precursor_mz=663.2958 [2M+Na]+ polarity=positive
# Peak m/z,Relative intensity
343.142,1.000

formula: C20H20N2O2
fragments: 343.142 C20H20N2NaO2+
instrument: Bruker timsTOF Pro 2
collision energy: 20/40/60 eV combined
ccs: 242.6
